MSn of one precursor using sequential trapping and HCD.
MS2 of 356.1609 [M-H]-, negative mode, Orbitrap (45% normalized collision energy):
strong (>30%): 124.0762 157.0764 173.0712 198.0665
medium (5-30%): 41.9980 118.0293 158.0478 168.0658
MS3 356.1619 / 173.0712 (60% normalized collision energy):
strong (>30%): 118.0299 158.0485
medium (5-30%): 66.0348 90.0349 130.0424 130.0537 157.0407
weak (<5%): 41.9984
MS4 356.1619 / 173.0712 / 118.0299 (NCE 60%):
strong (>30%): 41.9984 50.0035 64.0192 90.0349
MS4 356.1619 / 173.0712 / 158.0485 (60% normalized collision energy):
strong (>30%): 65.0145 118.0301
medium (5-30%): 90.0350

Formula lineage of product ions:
C19H22N3O4-, minus C9H13NO3 gives C10H9N2O-, minus C3H5N gives C7H4NO-
C19H22N3O4-, minus C9H13NO3 gives C10H9N2O-, minus CH3 gives C9H6N2O-
formula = C19H23N3O4
smiles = COc1ccccc1-c1nn(C)cc1C(=O)NC1CCC(C(=O)O)CC1
